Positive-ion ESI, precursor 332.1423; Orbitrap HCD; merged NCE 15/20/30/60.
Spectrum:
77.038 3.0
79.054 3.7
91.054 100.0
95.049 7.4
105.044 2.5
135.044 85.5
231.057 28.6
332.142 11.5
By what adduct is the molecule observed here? [M+H]+
Mass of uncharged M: 331.1354
What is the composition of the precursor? C17H22N3O2S+
Major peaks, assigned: 135.044 C8H7O2+, 95.049 C6H7O+, 91.054 C7H7+
Composition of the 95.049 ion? C6H7O+
To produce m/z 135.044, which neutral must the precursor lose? C9H15N3S
List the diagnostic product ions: 135.044 = methylenedioxybenzyl or methoxybenzoyl, 77.038 = phenyl
Formula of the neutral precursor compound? C17H21N3O2S
What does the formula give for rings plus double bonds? 9
What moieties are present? amide; methoxy; benzene ring; piperidine
Suggested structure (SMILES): CCc1nnc(C2CCN(C(=O)c3ccccc3OC)CC2)s1
